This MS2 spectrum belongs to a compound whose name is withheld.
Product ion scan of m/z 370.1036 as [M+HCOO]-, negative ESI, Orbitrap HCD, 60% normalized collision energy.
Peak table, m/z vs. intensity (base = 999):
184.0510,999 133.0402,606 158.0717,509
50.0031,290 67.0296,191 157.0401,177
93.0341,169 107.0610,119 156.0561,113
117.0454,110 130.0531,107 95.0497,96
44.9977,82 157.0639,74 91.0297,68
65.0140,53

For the [M+HCOO]- case the neutral comes to 370.1036 - 44.9982 = 325.1054 Da.
Note: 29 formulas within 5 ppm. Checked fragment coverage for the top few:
C12H16ClN7O2 0.0 ppm, 100%
C11H16N7O3P +0.5 ppm, 100%
C18H16FN3S +1.5 ppm, 100%
C10H12FN9O3 +2.1 ppm, 100%
C17H15N3O4 -2.6 ppm, 100%
Coverage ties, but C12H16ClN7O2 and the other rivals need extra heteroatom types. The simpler C17H15N3O4 is right (-2.6 ppm; RDBE 12).
Breaking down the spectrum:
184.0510 C10H6N3O-, loss of C8H10O5
158.0717 C9H8N3-, loss of C9H8O6
157.0401 C9H5N2O-, loss of C9H11NO5
156.0561 C9H6N3-, loss of C9H10O6
95.0497 C6H7O-, loss of C12H9N3O5
93.0341 C6H5O-, loss of C12H11N3O5
67.0296 C3H3N2-, loss of C15H13NO6
50.0031 C3N-, loss of C15H16N2O6
44.9977 CHO2-, loss of C17H15N3O4
Here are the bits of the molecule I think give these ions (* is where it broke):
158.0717 *Nc1cccc(-n2ccc(*)n2)c1
156.0561 *Nc1cccc(-n2ccc(*)n2)c1
95.0497 *Cc1ccc(C)o1
93.0341 *Cc1ccc(C)o1
The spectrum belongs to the C17H15N3O4 compound n1c(C(=O)O)ccn1-c1cccc(NC(=O)Cc2ccc(C)o2)c1.
